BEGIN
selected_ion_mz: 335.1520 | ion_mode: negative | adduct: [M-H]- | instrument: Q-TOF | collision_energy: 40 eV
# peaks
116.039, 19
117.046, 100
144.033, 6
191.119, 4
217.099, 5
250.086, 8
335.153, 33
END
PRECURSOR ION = C19H19N4O2-
FRAGMENTS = 217.099 C12H13N2O2-; 191.119 C11H15N2O-; 144.033 C8H4N2O-; 117.046 C7H5N2-; 116.039 C7H4N2-
FORMULA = C19H20N4O2
RDBE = 12
GROUPS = amide; benzene ring; imidazole
SMILES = CC(C)(C)C(=O)Nc1ccc(NC(=O)c2ccc3[nH]cnc3c2)cc1
